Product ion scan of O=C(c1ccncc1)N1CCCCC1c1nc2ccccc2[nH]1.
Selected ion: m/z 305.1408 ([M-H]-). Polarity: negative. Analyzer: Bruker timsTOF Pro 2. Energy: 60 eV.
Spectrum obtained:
183.093	19 <C12H11N2->,
181.077	18 <C12H9N2->,
180.069	9,
170.073	2 <C10H8N3->,
169.077	8 <C11H9N2->,
167.062	100 <C11H7N2->,
157.076	18 <C10H9N2->,
156.070	19 <C10H8N2->,
143.063	16 <C9H7N2->,
141.046	21 <C9H5N2->,
131.061	75 <C8H7N2->,
130.054	95 <C8H6N2->,
121.040	2 <C6H5N2O->,
117.046	24 <C7H5N2->,
78.035	29 <C5H4N->
Ion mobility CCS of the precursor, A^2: 175.2
